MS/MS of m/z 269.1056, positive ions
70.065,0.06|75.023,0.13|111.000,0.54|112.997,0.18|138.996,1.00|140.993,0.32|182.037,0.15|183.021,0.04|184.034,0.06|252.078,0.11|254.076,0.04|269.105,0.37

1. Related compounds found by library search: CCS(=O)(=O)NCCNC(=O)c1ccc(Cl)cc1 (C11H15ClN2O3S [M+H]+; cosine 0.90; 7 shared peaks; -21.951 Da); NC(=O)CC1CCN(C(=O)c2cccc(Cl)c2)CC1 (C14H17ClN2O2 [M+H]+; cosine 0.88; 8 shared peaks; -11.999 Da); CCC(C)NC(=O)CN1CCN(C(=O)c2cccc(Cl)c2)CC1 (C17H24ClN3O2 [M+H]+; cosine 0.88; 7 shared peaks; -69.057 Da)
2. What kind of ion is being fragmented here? [M+H]+
3. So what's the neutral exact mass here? 268.0979
4. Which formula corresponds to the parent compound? C13H17ClN2O2
5. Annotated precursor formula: C13H18ClN2O2+
6. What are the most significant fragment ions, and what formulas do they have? 252.078 C13H15ClNO2+, 182.037 C9H9ClNO+, 138.996 C7H4ClO+, 111.000 C6H4Cl+, 75.023 C6H3+
7. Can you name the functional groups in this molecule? amide; primary amine; benzene ring; morpholine; aryl chloride
8. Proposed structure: CC(N)C1CN(C(=O)c2ccccc2Cl)CCO1
9. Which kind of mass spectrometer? Bruker timsTOF Pro 2
10. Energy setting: stepped 20/40/60 eV
11. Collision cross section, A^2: 154.8
